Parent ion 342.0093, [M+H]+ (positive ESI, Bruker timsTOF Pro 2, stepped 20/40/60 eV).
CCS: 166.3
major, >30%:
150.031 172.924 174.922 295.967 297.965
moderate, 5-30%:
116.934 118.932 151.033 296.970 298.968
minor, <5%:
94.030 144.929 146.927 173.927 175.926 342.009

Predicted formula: C12H12BrN3O4. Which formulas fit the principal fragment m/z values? 295.967 C10H7BrN3O3+, 172.924 C5H2BrO2+, 150.031 C6H4N3O2+, 116.934 C3H2Br+. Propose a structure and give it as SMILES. CCOC(=O)c1cn(C)nc1NC(=O)c1occc1Br. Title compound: ethyl 3-(3-bromofuran-2-amido)-1-methyl-1H-pyrazole-4-carboxylate.
